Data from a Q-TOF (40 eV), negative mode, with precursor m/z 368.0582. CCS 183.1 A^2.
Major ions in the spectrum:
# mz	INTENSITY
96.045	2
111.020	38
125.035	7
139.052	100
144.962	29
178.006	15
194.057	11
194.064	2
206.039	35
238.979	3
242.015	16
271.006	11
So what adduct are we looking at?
[M-H]-
Precursor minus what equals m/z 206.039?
C5H7ClN2O2
Molecular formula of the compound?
C16H17Cl2N3O3
RDB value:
9
functional_groups:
amide; lactam; benzene ring; pyrrolidine; aryl chloride
Tentative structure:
O=C1CC(NC(=O)C2CCCN2C(=O)c2cc(Cl)cc(Cl)c2)CN1
Identify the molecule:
1-(3,5-dichlorobenzoyl)-N-(5-oxopyrrolidin-3-yl)pyrrolidine-2-carboxamide
